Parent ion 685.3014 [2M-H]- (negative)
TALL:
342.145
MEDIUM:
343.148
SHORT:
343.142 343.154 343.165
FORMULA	C18H21N3O4
FRAGMENTS	342.145 C18H20N3O4-
INSTRUMENT	Bruker timsTOF Pro 2
COLLISION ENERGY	20 eV
CCS	254.6
